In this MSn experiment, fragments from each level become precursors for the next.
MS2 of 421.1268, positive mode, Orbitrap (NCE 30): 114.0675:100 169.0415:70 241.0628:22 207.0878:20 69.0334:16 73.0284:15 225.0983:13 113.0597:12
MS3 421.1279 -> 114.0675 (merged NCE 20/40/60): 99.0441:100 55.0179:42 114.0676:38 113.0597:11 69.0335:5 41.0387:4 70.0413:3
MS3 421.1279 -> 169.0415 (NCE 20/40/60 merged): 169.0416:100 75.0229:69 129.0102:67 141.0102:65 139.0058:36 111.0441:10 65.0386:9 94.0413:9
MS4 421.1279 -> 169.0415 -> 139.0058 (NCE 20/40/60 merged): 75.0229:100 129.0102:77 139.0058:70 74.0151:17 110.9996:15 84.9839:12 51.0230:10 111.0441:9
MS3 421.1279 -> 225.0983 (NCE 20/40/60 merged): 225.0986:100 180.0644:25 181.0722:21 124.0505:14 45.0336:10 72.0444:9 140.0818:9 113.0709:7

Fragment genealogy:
C19H22ClN4O5+ -(C13H12ClN4O3)-> C6H10O2+
C19H22ClN4O5+ -(C10H12N4O4)-> C9H10ClO+
C19H22ClN4O5+ -(C10H9ClO2)-> C9H13N4O3+
Adduct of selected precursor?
[M+H]+
Elemental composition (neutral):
C19H21ClN4O5
Which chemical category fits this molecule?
Purines and purine derivatives
What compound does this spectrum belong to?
Etofylline clofibrate
Suggested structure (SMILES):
Cn1c(=O)c2c(ncn2CCOC(=O)C(C)(C)Oc2ccc(Cl)cc2)n(C)c1=O
